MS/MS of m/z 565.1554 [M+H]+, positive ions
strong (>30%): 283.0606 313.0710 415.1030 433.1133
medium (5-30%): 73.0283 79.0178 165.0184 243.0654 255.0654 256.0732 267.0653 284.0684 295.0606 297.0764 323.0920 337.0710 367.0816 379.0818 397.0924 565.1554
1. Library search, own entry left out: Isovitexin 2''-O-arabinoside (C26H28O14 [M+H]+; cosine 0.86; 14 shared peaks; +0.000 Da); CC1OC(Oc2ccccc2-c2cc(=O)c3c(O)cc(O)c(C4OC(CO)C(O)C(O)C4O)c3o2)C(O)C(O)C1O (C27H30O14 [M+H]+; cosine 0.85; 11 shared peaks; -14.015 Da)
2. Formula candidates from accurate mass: C26H28O14 (+0.4 ppm), C29H27ClFN4O3P (-2.1 ppm), C27H29FO10S (+2.8 ppm), C16H30Cl2N8O10 (+3.4 ppm); 381 CHNOPSFCl formulas within 5 ppm
3. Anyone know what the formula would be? C26H28O14
4. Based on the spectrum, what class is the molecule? Phenylpropanoids and polyketides > Isoflavonoids > Isoflavonoid C-glycosides
5. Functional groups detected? phenol; alcohol; glycoside; benzene ring
6. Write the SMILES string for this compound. O=c1c(-c2ccc(O)cc2)coc2c(C3OC(CO)C(O)C(OC4OCC(O)C(O)C4O)C3O)c(O)cc(O)c12
7. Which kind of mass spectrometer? Orbitrap ID-X, MSn scans merged into one pseudo-MS2
8. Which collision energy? stepped or merged NCE 20/30/40/60
